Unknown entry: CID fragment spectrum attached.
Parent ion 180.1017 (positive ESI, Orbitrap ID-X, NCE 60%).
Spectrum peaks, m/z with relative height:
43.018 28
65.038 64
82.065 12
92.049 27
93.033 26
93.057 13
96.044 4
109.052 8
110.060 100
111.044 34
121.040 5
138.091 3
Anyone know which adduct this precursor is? [M+H]+
Exact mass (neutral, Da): 179.0946
Formula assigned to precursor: C10H14NO2+
Main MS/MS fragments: 110.060 C6H8NO+; 109.052 C6H7NO+; 93.057 C6H7N+; 93.033 C6H5O+; 92.049 C6H6N+; 82.065 C5H8N+; 65.038 C5H5+; 43.018 C2H3O+
Assign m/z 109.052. C6H7NO+
Which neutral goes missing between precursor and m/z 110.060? C4H6O
Formula: C10H13NO2
Note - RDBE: 5
Which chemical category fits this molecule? Benzenoids > Benzene and substituted derivatives > Anilides
Functional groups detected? amide, benzene ring
Translate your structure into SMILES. CCOc1ccc(NC(C)=O)cc1
Molecule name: phenacetin
